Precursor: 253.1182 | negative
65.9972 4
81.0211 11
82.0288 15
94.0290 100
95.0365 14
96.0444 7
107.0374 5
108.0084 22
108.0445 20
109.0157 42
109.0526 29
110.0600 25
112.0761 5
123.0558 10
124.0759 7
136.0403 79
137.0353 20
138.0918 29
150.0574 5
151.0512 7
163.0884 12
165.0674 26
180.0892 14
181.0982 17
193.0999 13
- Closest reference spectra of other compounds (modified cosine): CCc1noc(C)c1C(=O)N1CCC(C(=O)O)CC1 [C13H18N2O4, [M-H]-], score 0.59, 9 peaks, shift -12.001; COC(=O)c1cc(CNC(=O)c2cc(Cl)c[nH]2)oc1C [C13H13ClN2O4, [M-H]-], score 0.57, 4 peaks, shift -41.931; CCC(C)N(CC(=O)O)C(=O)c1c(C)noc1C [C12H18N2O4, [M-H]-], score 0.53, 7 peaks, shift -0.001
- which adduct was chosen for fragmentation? [M-H]-
- Determine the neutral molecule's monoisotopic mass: 254.1267
- Formula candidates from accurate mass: C13H19FN2S (+0.7 ppm), C12H18N2O4 (-4.6 ppm), C12H24ClFS (-6.5 ppm), C8H22N4OS2 (+7.8 ppm), C13H16F2N2O (+9.5 ppm); 14 CHNOPSFCl formulas within 10 ppm
- Assigned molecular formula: C12H18N2O4
- Write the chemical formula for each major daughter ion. 165.0674 C8H9N2O2-; 136.0403 C7H6NO2-; 110.0600 C6H8NO-; 109.0157 C5H3NO2-; 94.0290 C5H4NO-
- rdbe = 5
- Predicted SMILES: CCCN(CC(=O)O)C(=O)c1c(CC)noc1C
- Which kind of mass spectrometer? Bruker timsTOF Pro 2
- Collision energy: 40 eV
- Collision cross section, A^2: 171.0
